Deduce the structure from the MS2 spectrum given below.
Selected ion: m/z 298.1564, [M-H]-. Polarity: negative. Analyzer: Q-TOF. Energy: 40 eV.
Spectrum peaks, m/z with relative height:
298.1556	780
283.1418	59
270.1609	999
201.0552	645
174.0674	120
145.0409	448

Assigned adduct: [M-H]-. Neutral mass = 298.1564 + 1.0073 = 299.1637 Da.
Formula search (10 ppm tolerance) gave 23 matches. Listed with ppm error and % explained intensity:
C17H21N3O2 +1.0 ppm, 97%
C9H25N5O4S +3.2 ppm, 75%
C16H26ClNO2 -5.1 ppm, 78%
C10H18FN9O +6.2 ppm, 72%
C17H21N3O2 (+1.0 ppm, RDBE 9) gives the best fit to the product ions.
Going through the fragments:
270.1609 C16H20N3O-, loss of carbon monoxide (CO)
201.0552 C10H7N3O2-, loss of C7H13
174.0674 C9H8N3O-, loss of C8H12O
145.0409 C8H5N2O-, loss of C9H15NO
Formula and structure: C17H21N3O2; C1CCC(CN(C)C(=O)c2nc3ccccc3c(=O)[nH]2)CC1
